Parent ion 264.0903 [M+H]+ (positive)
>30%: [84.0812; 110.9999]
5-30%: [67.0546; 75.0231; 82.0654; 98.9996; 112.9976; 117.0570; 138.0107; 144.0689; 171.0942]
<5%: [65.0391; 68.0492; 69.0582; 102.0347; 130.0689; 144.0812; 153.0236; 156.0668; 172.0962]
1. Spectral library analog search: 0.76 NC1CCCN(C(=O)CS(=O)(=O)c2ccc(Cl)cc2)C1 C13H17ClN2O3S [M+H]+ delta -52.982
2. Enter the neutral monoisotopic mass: 263.0825
3. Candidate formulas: C13H14ClN3O (+1.8 ppm), C6H16F2N3O4P (-6.2 ppm), C7H16ClF2N3O3 (-6.8 ppm); 22 CHNOPSFCl formulas within 10 ppm
4. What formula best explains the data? C13H14ClN3O
5. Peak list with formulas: 144.0689 C9H8N2+, 110.9999 C6H4Cl+, 84.0812 C5H10N+, 82.0654 C5H8N+, 75.0231 C6H3+
6. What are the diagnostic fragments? 84.0812 = tetrahydropyridinium (piperidine type)
7. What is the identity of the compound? 3-[3-(4-chlorophenyl)-1,2,4-oxadiazol-5-yl]piperidine
8. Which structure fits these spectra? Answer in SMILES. Clc1ccc(-c2noc(C3CCCNC3)n2)cc1
9. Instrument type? Bruker timsTOF Pro 2
10. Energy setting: 60 eV
11. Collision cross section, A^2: 167.0
